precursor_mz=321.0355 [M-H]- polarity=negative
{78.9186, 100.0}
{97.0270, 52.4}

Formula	C13H15BrN4O
Precursor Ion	C13H14BrN4O-
Fragments	97.0270 C3H3N3O-, 78.9186 Br-
Diagnostic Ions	78.9186 = bromide
Smiles	O=c1nc(CN2CCCCc3cc(Br)ccc32)[nH][nH]1
Instrument	Bruker timsTOF Pro 2
Collision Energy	60 eV
Ccs	191.8
